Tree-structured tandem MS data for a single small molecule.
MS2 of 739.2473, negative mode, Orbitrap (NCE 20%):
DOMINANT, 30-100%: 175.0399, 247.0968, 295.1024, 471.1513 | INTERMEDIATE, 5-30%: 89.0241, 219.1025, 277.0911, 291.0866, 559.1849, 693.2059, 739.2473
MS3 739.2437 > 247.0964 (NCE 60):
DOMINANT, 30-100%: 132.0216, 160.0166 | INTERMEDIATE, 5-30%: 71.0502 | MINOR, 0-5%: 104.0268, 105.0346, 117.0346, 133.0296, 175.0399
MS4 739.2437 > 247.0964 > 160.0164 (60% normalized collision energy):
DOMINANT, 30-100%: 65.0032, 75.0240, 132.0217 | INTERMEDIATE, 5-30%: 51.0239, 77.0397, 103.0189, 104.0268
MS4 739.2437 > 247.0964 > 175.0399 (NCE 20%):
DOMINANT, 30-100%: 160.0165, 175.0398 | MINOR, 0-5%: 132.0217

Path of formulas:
C34H43O18- -(C20H28O14)-> C14H15O4- -(C5H11O)-> C9H4O3-
C34H43O18- -(C20H28O14)-> C14H15O4- -(C4H8O)-> C10H7O3-
{"adduct": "[M-H]-", "formula": "C34H44O18", "class": "Organooxygen compounds / Carbohydrates and carbohydrate conjugates", "smiles": "COc1cc(C=CC(=O)OC(C)(C)C(OC2OC(CO)C(O)C(O)C2O)C(=O)OCc2ccc(OC3OC(CO)C(O)C(O)C3O)cc2)ccc1O"}
